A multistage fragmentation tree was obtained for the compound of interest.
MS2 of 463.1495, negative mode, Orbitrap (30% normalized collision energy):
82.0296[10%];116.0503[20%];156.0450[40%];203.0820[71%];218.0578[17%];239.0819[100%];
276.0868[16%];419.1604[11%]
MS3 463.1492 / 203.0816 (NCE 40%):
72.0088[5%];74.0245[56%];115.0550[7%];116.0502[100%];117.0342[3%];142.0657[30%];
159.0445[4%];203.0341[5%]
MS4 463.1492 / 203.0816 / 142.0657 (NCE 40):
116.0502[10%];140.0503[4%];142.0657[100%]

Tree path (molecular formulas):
C25H23N2O7-, minus C14H12O5 gives C11H11N2O2-, minus CH3NO2 gives C10H8N-
Q: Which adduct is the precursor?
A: [M-H]-
Q: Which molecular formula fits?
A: C25H24N2O7
Q: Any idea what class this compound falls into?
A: Organic acids and derivatives / Carboxylic acids and derivatives
Q: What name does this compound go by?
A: EiM07-20344
Q: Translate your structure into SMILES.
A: COc1cc(OC)c2c(C)c(CC(=O)NC(Cc3c[nH]c4ccccc34)C(=O)O)c(=O)oc2c1
